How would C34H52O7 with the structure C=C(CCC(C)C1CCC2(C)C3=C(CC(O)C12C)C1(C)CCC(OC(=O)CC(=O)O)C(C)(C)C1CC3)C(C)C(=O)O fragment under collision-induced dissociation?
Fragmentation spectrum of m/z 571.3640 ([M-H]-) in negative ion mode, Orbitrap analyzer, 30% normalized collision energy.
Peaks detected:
intense, > 30 %: 441.3723 [C30H49O2-] / 483.3829 [C32H51O3-]
moderate, 5–30 %: 59.0135 [C2H3O2-] / 527.3744 [C33H51O5-]
